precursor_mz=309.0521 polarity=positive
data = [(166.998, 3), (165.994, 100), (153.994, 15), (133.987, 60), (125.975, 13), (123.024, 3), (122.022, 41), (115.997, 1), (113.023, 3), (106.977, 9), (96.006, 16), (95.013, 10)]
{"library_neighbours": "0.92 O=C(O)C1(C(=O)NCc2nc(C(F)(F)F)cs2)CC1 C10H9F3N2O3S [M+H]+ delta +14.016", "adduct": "[M+H]+", "formula": "C11H11F3N2O3S", "precursor_ion": "C11H12F3N2O3S+", "fragments": "133.987 C4H2F2NS+, 95.013 C5H3O2+", "rdbe": "6", "name": "1-[methyl({[4-(trifluoromethyl)-1,3-thiazol-2-yl]methyl})carbamoyl]cyclopropane-1-carboxylic acid", "smiles": "CN(Cc1nc(C(F)(F)F)cs1)C(=O)C1(C(=O)O)CC1", "instrument": "Bruker timsTOF Pro 2", "collision_energy": "60 eV", "ccs": "155.5"}
